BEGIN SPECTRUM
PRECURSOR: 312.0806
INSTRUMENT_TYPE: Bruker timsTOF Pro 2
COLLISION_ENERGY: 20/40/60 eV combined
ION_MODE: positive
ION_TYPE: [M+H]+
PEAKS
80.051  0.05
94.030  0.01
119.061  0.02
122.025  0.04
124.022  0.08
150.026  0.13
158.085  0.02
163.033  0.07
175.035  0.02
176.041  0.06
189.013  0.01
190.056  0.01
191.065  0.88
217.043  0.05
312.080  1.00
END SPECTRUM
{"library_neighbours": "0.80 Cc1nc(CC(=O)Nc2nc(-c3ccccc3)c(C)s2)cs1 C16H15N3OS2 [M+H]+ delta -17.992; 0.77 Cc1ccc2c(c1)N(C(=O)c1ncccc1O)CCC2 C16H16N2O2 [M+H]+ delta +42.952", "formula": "C16H13N3O2S", "precursor_ion": "C16H14N3O2S+", "fragments": "217.043 C11H9N2OS+; 191.065 C10H11N2S+; 176.041 C9H8N2S+; 163.033 C8H7N2S+; 150.026 C7H6N2S+; 122.025 C6H4NO2+; 80.051 C5H6N+", "smiles": "O=C(Nc1ccc2nc(C3CC3)sc2c1)c1cccnc1O", "name": "N-(2-cyclopropyl-1,3-benzothiazol-6-yl)-2-hydroxypyridine-3-carboxamide"}
